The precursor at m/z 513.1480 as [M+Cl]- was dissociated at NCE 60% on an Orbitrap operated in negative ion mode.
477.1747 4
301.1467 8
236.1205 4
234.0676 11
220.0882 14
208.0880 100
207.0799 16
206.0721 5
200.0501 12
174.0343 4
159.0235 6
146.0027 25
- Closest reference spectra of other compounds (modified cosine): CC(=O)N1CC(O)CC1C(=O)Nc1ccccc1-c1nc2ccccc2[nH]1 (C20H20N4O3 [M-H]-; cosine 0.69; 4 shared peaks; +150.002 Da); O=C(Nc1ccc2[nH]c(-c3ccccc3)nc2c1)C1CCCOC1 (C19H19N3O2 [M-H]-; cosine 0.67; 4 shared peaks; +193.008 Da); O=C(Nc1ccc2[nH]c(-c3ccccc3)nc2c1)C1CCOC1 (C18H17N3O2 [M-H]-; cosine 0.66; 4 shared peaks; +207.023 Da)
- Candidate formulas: C24H26N6O3S (-0.2 ppm), C14H30ClF2N8O4P (+0.4 ppm), C14H29F6N4O5P (+1.3 ppm), C25H27N4O4P (+3.4 ppm); 146 CHNOPSFCl formulas within 5 ppm
- Formula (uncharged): C24H26N6O3S
- RDB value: 15
- Structure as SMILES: CCn1cnc(S(=O)(=O)N2CCCC(C(=O)Nc3ccc(-c4nc5ccccc5[nH]4)cc3)C2)c1
- Best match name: N-[4-(1H-1,3-BENZODIAZOL-2-YL)PHENYL]-1-[(1-ETHYL-1H-IMIDAZOL-4-YL)SULFONYL]PIPERIDINE-3-CARBOXAMIDE
